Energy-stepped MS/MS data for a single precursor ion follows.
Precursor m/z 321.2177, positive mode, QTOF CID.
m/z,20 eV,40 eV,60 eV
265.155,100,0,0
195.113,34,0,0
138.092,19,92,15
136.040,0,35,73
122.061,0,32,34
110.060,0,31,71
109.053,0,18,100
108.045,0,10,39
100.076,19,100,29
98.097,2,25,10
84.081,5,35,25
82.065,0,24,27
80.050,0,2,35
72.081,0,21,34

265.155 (C14H21N2O3+) dominates at low energy and 109.053 (C6H7NO+) at high energy.
ADDUCT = [M+H]+
FRAGMENTS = 265.155 C14H21N2O3+; 195.113 C10H15N2O2+; 138.092 C8H12NO+; 136.040 C7H6NO2+; 122.061 C7H8NO+; 110.060 C6H8NO+; 109.053 C6H7NO+; 108.045 C6H6NO+
FORMULA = C18H28N2O3
SMILES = CCOc1ccccc1NC(=O)CNC1CC(C)(C)OC1(C)C
